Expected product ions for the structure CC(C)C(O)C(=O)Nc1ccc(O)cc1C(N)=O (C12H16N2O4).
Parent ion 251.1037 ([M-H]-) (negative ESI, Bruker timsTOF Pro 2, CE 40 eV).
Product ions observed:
161.036:2[C8H5N2O2-] 152.035:4 151.051:4[C7H7N2O2-] 133.041:100[C7H5N2O-] 132.033:25[C7H4N2O-] 118.030:36[C7H4NO-] 108.046:15[C6H6NO-] 107.038:13[C6H5NO-]
Ion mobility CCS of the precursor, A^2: 155.6
